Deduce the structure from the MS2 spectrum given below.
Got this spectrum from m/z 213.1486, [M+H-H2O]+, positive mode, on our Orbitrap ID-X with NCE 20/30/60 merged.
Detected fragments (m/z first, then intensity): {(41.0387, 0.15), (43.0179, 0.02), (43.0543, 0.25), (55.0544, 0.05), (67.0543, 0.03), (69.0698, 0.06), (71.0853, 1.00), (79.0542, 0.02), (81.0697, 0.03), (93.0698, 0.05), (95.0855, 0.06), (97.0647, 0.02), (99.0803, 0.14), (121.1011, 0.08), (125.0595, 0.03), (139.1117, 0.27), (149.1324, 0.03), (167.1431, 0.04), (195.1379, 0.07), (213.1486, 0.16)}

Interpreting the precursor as [M+H-H2O]+ gives M = 213.1486 + 17.0033, i.e. 230.1519 Da.
With 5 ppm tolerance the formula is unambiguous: C12H22O4 (+0.3 ppm, RDBE 2).
Annotated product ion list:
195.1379 C12H19O2+, loss of water (H2O)
139.1117 C9H15O+, loss of C3H6O2
121.1011 C9H13+, loss of C3H8O3
99.0803 C6H11O+, loss of C6H10O2
71.0853 C5H11+, loss of C7H10O3
43.0543 C3H7+, loss of C9H14O3
41.0387 C3H5+, loss of C9H16O3
It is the C12H22O4 compound drawn as CCC(O)C(C)C1CCC(C(C)C(=O)O)O1.
Superclass/class: Organoheterocyclic compounds > Oxolanes
